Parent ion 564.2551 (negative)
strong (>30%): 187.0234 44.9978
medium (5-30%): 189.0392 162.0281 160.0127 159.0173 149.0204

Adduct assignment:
[M+HCOO]-
What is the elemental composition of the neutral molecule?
C25H32F3N7O2
Peak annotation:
189.0392 C6H4F3N4-, 187.0234 C6H2F3N4-, 160.0127 C5HF3N3-
Molecule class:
Piperidines / Phenylpiperidines
Substructure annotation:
amide, tertiary amine, benzene ring, piperidine, piperazine, trifluoromethyl
Q: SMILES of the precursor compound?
CC(=O)N1CCN(CCOc2ccc(C3CCN(C4=Nn5c(nnc5C(F)(F)F)CC4)CC3)cc2)CC1
MS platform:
Orbitrap ID-X
Collision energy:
NCE 60
